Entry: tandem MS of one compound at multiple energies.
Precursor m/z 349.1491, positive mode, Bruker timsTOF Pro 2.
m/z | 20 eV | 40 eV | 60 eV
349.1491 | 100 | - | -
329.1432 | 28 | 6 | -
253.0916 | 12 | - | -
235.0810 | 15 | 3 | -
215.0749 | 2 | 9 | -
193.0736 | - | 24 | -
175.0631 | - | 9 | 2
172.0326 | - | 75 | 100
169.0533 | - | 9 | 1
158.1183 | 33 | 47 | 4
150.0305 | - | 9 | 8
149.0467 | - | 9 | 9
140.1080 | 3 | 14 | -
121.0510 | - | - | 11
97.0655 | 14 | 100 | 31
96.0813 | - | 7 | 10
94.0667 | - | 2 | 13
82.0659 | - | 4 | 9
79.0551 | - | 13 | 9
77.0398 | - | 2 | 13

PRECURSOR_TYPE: [M+H]+
Label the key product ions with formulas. 329.1432 C14H19F2N4O3+; 253.0916 C8H12F3N4O2+; 235.0810 C8H10F3N4O+; 158.1183 C8H16NO2+; 140.1080 C8H14NO+; 121.0510 C5H5N4+; 97.0655 C6H9O+
Chemical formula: C14H19F3N4O3
Resolved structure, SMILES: Cn1cc(NC(=O)N2CCOC3(CCOCC3)C2)c(C(F)(F)F)n1
Which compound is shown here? N-[1-methyl-3-(trifluoromethyl)-1H-pyrazol-4-yl]-1,9-dioxa-4-azaspiro[5.5]undecane-4-carboxamide
